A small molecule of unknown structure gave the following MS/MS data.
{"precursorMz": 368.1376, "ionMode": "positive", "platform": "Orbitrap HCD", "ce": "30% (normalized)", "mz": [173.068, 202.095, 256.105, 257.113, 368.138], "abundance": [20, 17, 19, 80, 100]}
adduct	[M+Na]+
neutral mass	345.1489
formula	C18H20FN3O3
rdbe	10
groups	amide; benzene ring; aryl fluoride
smiles	Cc1ccc(=O)n(CC2CN(C(=O)C(C)Oc3ccccc3F)C2)n1
